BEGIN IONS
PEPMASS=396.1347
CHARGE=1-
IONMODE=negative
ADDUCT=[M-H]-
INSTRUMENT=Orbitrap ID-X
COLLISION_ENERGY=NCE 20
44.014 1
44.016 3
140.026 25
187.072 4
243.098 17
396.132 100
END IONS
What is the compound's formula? C19H20ClN7O. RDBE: 13. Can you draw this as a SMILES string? Cc1ccc(NC(=O)C2CCCN(c3ccc(-n4cncn4)nn3)C2)c(Cl)c1.
